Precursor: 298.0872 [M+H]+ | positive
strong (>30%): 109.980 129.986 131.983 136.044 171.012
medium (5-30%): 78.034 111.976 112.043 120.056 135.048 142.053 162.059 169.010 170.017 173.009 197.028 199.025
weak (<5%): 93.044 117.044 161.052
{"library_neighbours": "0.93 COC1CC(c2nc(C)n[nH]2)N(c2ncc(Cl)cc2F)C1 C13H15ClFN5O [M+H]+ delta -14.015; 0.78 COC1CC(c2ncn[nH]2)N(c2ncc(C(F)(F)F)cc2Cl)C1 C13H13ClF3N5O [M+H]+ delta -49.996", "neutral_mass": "297.0793", "formula": "C12H13ClFN5O", "fragments": "171.012 C7H5ClFN2+; 129.986 C5H2ClFN+; 109.980 C5HClN+", "smiles": "COC1CC(c2ncn[nH]2)N(c2ncc(Cl)cc2F)C1", "instrument": "Bruker timsTOF Pro 2", "collision_energy": "60 eV", "ccs": "160.3"}
